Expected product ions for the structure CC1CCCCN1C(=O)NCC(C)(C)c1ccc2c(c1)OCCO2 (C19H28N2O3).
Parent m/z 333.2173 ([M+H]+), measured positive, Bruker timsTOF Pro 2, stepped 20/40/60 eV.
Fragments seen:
high (above 30% of base peak): 100.112 [C6H14N+] 126.092 [C7H12NO+] 333.218 [C19H29N2O3+]
mid (5-30%): 83.086 [C6H11+] 98.097 [C6H12N+] 143.118 [C7H15N2O+] 149.060 [C9H9O2+] 191.107 [C12H15O2+]
low (below 5%): 123.044 [C7H7O2+] 136.052 [C8H8O2+] 163.076 [C10H11O2+] 197.166 [C11H21N2O+]
